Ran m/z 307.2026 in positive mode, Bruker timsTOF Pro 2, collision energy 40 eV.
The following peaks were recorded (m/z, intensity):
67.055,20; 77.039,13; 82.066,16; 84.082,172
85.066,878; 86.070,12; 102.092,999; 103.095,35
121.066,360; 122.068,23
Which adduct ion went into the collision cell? [M+H]+
What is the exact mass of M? 306.1943
Give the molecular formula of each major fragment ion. 121.066 C8H9O+, 102.092 C5H12NO+, 85.066 C5H9O+, 84.082 C5H10N+
How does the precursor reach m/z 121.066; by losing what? C9H18N2O2
Neutral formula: C17H26N2O3
Proposed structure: N(C(=O)NCC1CCCO1)C(C)CCc1ccc(OC)cc1
